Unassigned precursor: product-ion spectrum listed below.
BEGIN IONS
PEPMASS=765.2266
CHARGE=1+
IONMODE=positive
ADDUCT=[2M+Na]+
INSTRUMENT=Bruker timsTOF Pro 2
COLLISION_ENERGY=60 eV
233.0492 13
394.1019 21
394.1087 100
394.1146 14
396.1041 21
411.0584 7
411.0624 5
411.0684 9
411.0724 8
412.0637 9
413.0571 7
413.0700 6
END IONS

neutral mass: 371.1191
precursor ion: C40H42N2NaO8S2+
fragments: 394.1087 C20H21NNaO4S+
formula: C20H21NO4S
rdbe: 11
groups: methoxy, sulfonamide, benzene ring
smiles: COc1ccc(CCNS(=O)(=O)c2ccc3ccccc3c2)cc1OC
